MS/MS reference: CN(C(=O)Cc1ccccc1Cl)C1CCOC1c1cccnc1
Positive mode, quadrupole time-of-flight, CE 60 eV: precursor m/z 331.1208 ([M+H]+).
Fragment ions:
{77.040, 257}[C6H5+] {79.043, 362}[C5H5N+] {80.051, 595}[C5H6N+] {91.055, 153}[C7H7+] {103.055, 377}[C8H7+] {118.066, 132}[C8H8N+] {121.066, 265}[C8H9O+] {125.016, 810}[C7H6Cl+] {130.066, 451}[C9H8N+] {131.051, 728}[C9H7O+] {133.053, 177} {148.077, 999}[C9H10NO+]
CCS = 170.2
